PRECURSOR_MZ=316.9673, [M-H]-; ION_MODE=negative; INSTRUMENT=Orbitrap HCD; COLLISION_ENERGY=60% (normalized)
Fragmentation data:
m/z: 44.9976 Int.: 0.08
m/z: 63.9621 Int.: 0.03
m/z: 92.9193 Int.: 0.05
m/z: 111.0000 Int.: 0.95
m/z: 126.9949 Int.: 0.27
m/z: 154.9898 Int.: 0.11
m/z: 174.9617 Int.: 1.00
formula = C10H8Cl2N4O2S
fragments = 111.0000 C6H4Cl-
smiles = O=S(=O)(NNc1ccc(Cl)nn1)c1ccc(Cl)cc1
name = 4-chloro-N'-(6-chloro-3-pyridazinyl)benzenesulfonohydrazide
